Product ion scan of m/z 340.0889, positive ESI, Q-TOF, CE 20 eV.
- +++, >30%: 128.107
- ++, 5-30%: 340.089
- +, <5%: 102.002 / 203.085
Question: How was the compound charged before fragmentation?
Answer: [M+H]+
Question: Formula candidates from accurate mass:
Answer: C15H18ClN3O2S (+2.4 ppm), C12H16ClF6NO (-2.5 ppm), C10H10FN9O4 (-6.9 ppm); 91 CHNOPSFCl formulas within 10 ppm
Question: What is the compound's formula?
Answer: C15H18ClN3O2S
Question: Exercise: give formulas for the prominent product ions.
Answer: 128.107 C7H14NO+
Question: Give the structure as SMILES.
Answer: CC1CN(CCSc2nnc(-c3ccccc3Cl)o2)CCO1
